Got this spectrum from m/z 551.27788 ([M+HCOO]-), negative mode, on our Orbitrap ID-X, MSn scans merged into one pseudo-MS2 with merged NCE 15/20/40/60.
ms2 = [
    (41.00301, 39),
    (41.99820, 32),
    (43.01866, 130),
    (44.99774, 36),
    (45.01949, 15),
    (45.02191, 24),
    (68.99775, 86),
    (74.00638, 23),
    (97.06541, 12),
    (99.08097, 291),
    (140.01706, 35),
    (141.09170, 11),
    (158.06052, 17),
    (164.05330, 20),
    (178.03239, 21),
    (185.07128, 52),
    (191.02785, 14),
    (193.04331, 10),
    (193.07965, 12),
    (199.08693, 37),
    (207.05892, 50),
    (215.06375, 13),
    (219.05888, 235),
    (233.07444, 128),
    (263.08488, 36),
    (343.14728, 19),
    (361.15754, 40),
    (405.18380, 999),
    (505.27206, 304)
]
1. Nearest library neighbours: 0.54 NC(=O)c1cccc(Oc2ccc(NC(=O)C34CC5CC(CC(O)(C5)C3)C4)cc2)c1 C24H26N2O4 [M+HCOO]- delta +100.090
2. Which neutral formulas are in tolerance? C19H41ClF2N6O5 (+0.3 ppm), C29H43ClO5 (-0.4 ppm), C20H45ClFN4O5P (-0.7 ppm), C21H40FN6O5P (+3.0 ppm), C27H42N2O5S (-3.5 ppm); 97 CHNOPSFCl formulas within 5 ppm
3. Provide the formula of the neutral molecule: C27H42N2O5S
4. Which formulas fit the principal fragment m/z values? 505.27206 C27H41N2O5S-, 41.99820 CNO-
5. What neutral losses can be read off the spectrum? CH2O2 (formic acid from the adduct) to 505.27206
6. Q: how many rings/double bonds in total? 8
7. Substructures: lactam, ketone, alcohol, thiazole, epoxide
8. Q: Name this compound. Ixabepilone
9. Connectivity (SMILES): CC(=Cc1csc(C)n1)C1CC2OC2(C)CCCC(C)C(O)C(C)C(=O)C(C)(C)C(O)CC(=O)N1
